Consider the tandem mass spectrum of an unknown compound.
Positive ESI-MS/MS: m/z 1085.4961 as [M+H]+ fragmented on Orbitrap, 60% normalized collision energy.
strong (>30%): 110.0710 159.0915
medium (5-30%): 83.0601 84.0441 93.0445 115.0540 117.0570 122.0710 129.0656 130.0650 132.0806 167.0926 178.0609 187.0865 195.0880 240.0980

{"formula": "C51H68N14O11S", "class": "Organic acids and derivatives > Carboxylic acids and derivatives", "groups": "amide; lactam; thioether; benzene ring; indole; imidazole", "smiles": "CSCCC(NC(=O)C(Cc1ccccc1)NC(=O)C(Cc1cnc[nH]1)NC(=O)CNC(=O)C(NC(=O)C(C)NC(=O)C(Cc1c[nH]c2ccccc12)NC(=O)C(CCC(N)=O)NC(=O)C1CCC(=O)N1)C(C)C)C(N)=O", "name": "litorin"}
